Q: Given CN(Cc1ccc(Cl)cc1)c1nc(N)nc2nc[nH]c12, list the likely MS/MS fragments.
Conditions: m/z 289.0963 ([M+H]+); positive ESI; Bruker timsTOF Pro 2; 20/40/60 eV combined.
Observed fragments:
ions = [(125.0157, 1.00, "C7H6Cl+"), (289.0970, 0.92, "C13H14ClN6+"), (89.0387, 0.15, "C7H5+"), (163.0732, 0.10, "C6H7N6+"), (108.0432, 0.08), (134.0467, 0.08, "C5H4N5+"), (135.0540, 0.07, "C5H5N5+"), (98.9998, 0.07), (164.0798, 0.06, "C6H8N6+"), (136.0619, 0.06, "C5H6N5+")]
Collision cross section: 166.8
